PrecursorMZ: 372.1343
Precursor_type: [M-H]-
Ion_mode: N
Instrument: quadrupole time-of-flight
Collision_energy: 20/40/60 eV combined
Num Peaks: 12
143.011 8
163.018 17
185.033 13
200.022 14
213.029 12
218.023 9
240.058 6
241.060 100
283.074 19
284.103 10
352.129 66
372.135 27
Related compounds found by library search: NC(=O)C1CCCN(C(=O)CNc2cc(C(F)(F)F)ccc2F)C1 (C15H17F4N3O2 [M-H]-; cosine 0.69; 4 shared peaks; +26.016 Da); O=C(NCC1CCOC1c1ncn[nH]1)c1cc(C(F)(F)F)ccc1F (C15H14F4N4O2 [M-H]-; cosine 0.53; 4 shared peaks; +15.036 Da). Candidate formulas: C16H20N7O2P (-0.1 ppm), C17H19F4N3O2 (+0.6 ppm), C17H27NO4S2 (+9.2 ppm), C14H23ClF3N3O3 (+9.6 ppm), C15H27F3NO2PS (-9.8 ppm); 86 CHNOPSFCl formulas within 10 ppm. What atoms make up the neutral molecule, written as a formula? C17H19F4N3O2. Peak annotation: 352.129 C17H17F3N3O2-, 241.060 C11H8F3N2O-, 163.018 C7H3F4-. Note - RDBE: 8. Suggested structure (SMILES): O=C(CNc1cc(C(F)(F)F)ccc1F)N1CCN(C(=O)C2CC2)CC1. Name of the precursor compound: 1-(4-cyclopropanecarbonylpiperazin-1-yl)-2-{[2-fluoro-5-(trifluoromethyl)phenyl]amino}ethan-1-one.
